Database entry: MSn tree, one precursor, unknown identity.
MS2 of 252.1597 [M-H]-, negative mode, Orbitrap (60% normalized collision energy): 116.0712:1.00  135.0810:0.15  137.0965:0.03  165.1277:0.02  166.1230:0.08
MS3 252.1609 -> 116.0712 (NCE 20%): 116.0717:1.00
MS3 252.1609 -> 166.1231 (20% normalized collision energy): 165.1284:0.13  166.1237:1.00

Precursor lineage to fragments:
C14H22NO3- -(C9H12O)-> C5H10NO2-
C14H22NO3- -(C4H6O2)-> C10H16NO-
formula	C14H23NO3
smiles	C1CC2CC1C(CC(=O)N(C)C(CC)C(=O)O)C2
